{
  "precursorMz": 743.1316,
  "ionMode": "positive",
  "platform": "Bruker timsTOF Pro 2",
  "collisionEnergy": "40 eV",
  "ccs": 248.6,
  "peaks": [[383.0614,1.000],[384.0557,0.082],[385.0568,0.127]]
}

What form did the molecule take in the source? [2M+Na]+
Determine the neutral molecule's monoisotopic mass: 360.0715
Formula: C16H16N4O2S2
